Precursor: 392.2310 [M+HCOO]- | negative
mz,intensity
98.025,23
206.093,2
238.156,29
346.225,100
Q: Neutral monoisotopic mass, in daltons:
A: 347.2321
Q: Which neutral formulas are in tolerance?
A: C18H29N5O2 (+1.9 ppm), C17H34ClN3O2 (-3.3 ppm), C15H33N5O2S (-7.8 ppm), C23H29N3 (-9.6 ppm); 14 CHNOPSFCl formulas within 10 ppm
Q: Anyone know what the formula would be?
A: C18H29N5O2
Q: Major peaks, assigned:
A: 346.225 C18H28N5O2-; 238.156 C12H20N3O2-; 98.025 C4H4NO2-
Q: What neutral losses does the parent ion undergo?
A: CH2O2 (formic acid from the adduct) to 346.225
Q: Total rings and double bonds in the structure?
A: 7
Q: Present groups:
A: amide, lactam, tertiary amine, pyrrolidine, pyrazole
Q: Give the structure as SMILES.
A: CCN1CCCC1CN1CC(C(=O)NCc2cnn(C)c2C)CC1=O
Q: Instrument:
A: Bruker timsTOF Pro 2
Q: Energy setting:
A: 20/40/60 eV combined
Q: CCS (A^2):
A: 197.8
